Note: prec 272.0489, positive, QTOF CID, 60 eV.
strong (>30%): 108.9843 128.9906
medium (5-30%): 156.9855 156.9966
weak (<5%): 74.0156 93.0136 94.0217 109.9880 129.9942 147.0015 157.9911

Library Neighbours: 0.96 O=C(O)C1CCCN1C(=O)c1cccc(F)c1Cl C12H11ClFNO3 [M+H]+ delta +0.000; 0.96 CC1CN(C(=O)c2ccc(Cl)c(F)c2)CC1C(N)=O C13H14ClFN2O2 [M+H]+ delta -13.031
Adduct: [M+H]+
Formula: C12H11ClFNO3
Precursor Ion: C12H12ClFNO3+
Smiles: O=C(O)C1CCCN1C(=O)c1ccc(F)c(Cl)c1
Name: (2R)-1-(3-chloro-4-fluorobenzoyl)pyrrolidine-2-carboxylic acid
